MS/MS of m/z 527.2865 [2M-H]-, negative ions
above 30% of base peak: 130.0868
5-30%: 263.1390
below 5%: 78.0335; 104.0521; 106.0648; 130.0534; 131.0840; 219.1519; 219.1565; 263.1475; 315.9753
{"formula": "C14H20N2O3", "precursor_ion": "C28H39N4O6-", "fragments": "263.1390 C14H19N2O3-; 130.0868 C6H12NO2-; 104.0521 C7H6N-", "rdbe": "6", "groups": "carboxylic acid; amide; pyridine", "smiles": "CCC(C)C(NC(=O)C(C)c1cccnc1)C(=O)O", "instrument": "Bruker timsTOF Pro 2", "collision_energy": "60 eV", "ccs": "228.8"}
